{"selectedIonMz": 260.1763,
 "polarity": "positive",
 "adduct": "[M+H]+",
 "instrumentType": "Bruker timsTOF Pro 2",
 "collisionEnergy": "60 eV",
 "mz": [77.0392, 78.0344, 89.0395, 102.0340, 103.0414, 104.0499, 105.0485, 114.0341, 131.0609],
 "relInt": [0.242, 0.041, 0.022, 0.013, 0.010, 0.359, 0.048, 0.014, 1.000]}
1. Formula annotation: C15H21N3O
2. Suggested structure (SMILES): OCC1CCC(NCc2ccc3[nH]cnc3c2)CC1
